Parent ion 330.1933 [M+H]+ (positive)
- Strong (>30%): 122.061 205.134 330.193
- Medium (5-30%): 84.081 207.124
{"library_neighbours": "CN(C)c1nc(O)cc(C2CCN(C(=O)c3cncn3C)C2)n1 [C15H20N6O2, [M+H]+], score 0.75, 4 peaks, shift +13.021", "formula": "C17H23N5O2", "groups": "amide, methoxy, tertiary amine, pyridine, piperidine, pyrazole", "smiles": "CNC(=O)c1ccn(C2CCCN(Cc3ccc(OC)nc3)C2)n1", "instrument": "Bruker timsTOF Pro 2", "collision_energy": "20 eV", "ccs": "181.1"}
